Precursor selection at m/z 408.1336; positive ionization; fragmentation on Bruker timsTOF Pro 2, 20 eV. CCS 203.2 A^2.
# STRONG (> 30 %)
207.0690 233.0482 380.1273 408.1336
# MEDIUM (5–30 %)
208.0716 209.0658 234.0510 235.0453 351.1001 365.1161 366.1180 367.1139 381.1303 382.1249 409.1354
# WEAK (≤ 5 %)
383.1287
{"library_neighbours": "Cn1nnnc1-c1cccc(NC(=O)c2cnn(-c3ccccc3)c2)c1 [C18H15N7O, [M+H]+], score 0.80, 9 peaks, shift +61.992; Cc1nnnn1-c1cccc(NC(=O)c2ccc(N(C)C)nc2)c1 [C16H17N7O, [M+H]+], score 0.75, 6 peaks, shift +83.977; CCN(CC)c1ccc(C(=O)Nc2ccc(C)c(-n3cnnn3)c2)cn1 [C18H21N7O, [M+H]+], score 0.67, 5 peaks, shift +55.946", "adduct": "[M+H]+", "formula": "C20H18ClN7O", "fragments": "233.0482 C12H10ClN2O+; 207.0690 C11H12ClN2+", "smiles": "c1(-c2nnnn2C)cccc(NC(=O)c2cnn(-c3cccc(Cl)c3)c2CC)c1"}
